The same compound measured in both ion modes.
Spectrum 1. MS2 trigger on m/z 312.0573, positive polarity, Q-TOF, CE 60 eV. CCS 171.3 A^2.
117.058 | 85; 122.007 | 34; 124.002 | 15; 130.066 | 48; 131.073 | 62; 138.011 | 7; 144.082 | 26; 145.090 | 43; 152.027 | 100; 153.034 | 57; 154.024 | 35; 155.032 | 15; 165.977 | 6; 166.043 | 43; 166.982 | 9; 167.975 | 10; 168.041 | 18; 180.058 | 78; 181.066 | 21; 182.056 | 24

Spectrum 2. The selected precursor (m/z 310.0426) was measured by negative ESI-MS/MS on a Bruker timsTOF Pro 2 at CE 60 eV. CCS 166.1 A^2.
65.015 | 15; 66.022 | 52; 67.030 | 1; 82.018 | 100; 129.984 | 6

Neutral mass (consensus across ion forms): 311.0500 from 312.0573 as [M+H]+, 311.0499 from 310.0426 as [M-H]-
- Candidate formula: C13H14ClN3O2S
- Write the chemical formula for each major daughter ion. from the [M-H]- precursor, 66.022 C3H2N2-; 65.015 C3HN2-
- Identified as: 7-chloro-1-(1H-imidazole-4-sulfonyl)-2,3,4,5-tetrahydro-1H-1-benzazepine
- Annotated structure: O=S(=O)(c1c[nH]cn1)N1CCCCc2cc(Cl)ccc21
